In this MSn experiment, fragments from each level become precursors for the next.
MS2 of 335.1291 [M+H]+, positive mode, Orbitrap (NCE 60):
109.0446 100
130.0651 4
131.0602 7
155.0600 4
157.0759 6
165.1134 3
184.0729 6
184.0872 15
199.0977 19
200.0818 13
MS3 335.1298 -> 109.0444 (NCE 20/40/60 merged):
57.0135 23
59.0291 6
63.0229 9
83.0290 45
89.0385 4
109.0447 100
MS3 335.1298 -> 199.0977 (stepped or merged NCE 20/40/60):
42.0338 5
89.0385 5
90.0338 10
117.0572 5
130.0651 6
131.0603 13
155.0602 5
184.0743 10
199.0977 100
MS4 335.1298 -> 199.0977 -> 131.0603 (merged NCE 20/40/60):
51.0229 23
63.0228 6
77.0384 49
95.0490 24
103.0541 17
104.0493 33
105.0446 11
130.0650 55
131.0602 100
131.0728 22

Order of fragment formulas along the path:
C19H16FN4O+ -(C12H10N4O)-> C7H6F+
C19H16FN4O+ -(C8H5FO)-> C11H11N4+ -(C3H4N2)-> C8H7N2+
Elemental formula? C19H15FN4O. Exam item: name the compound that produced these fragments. 5-[(2-FLUOROPHENYL)METHYL]-3-[3-(1-METHYL-1H-PYRAZOL-5-YL)PHENYL]-1,2,4-OXADIAZOLE. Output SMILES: Cn1nccc1-c1cccc(-c2noc(Cc3ccccc3F)n2)c1.
